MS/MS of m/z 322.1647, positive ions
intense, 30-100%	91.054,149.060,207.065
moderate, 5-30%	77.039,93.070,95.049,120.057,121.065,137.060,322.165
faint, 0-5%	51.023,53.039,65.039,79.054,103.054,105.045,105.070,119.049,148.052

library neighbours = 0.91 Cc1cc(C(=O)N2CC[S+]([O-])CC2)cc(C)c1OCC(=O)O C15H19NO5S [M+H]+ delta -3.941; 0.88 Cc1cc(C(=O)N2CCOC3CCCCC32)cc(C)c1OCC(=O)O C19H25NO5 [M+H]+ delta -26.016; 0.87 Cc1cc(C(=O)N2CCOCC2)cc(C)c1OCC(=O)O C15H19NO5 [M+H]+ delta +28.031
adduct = [M+H]+
formula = C17H23NO5
fragments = 207.065 C11H11O4+, 149.060 C9H9O2+, 120.057 C8H8O+, 95.049 C6H7O+, 91.054 C7H7+
diagnostic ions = 77.039 = phenyl
smiles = Cc1cc(C(=O)NC(C)C2CCCO2)cc(C)c1OCC(=O)O
instrument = Orbitrap ID-X, MSn scans merged into one pseudo-MS2
collision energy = merged NCE 20/30/40/60
